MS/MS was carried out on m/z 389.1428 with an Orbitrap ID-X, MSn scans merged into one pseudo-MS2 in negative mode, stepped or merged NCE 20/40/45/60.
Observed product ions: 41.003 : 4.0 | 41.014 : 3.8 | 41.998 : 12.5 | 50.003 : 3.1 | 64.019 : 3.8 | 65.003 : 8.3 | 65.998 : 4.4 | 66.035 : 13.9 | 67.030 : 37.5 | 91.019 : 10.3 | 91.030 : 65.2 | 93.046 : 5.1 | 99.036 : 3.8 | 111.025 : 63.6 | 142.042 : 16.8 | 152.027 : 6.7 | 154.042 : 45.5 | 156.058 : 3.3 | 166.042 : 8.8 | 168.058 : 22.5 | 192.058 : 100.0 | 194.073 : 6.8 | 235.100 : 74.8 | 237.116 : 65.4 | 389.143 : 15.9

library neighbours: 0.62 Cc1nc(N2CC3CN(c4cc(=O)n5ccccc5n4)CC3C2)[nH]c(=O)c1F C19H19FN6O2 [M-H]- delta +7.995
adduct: [M-H]-
formula: C19H20F2N4O3
smiles: Cc1nc(N2CC3CN(C(=O)COc4ccccc4F)CC3C2)[nH]c(=O)c1F
